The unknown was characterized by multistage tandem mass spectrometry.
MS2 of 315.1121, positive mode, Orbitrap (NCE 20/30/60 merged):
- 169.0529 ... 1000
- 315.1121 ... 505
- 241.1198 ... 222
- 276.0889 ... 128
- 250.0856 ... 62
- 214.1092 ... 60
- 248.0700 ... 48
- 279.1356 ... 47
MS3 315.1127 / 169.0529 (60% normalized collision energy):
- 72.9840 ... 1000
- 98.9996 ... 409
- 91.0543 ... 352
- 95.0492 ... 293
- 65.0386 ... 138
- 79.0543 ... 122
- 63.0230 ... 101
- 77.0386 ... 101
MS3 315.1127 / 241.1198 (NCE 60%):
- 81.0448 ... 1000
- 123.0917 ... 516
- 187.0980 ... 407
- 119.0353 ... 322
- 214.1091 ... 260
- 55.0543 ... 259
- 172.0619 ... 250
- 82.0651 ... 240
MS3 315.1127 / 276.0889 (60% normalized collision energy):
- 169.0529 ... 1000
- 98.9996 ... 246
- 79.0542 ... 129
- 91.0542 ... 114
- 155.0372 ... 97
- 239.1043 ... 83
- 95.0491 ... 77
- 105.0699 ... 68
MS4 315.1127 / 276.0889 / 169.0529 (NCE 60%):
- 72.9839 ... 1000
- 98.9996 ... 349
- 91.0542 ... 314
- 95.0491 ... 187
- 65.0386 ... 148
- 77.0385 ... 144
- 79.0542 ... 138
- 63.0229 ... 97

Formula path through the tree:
C15H16ClN6+, minus C3H3Cl gives C12H13N6+
C15H16ClN6+, minus C3H3 gives C12H13ClN6+
{"adduct": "[M+H]+", "formula": "C15H15ClN6", "smiles": "C#CCN(C)c1c(C#N)cnn1-c1nn2c(c1Cl)CCCC2", "name": "Pyraclonil"}
